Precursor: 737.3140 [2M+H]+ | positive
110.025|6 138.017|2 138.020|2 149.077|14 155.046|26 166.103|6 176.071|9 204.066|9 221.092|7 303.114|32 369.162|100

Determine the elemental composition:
C21H21FN2O3
Give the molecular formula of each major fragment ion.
303.114 C16H16FN2O3+, 221.092 C11H13N2O3+, 176.071 C10H10NO2+
Inferred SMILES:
O=C(CN1C(=O)C2C3C=CC(C3)C2C1=O)NCC1(c2cccc(F)c2)CC1
MS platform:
Bruker timsTOF Pro 2
Collision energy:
20/40/60 eV combined
Collision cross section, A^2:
259.6
